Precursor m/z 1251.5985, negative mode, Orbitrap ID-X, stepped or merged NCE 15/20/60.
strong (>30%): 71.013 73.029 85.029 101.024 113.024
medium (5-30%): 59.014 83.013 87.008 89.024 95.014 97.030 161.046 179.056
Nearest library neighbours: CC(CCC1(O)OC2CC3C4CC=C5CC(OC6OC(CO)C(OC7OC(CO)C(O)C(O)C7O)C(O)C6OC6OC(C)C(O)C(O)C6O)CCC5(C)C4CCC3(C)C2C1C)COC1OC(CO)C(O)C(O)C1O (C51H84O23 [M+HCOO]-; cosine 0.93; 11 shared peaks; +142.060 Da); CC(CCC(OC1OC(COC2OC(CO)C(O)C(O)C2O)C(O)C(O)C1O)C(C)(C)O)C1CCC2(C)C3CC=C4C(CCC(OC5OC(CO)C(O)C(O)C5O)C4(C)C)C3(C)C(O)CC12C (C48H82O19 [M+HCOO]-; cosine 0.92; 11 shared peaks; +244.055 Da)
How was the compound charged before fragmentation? [M+HCOO]-
Uncharged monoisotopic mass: 1206.6033
Best-fit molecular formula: C58H94O26
MS2 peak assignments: 101.024 C4H5O3-; 85.029 C4H5O2-; 71.013 C3H3O2-
Structural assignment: CC=C(C)C(=O)OC1C(C)OC(OC2C(C)OC(OC3CCC4(C)C(=CCC5C4CCC4(C)C(C(C)OC6OC(COC7OC(COC8OC(CO)C(O)C(O)C8O)C(O)C(O)C7O)C(O)C(O)C6O)CCC54O)C3)CC2OC)C(O)C1OC
Molecule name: Hoodigoside L
Where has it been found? Hoodia gordonii, Hoodia ruschii, Hoodia macrantha
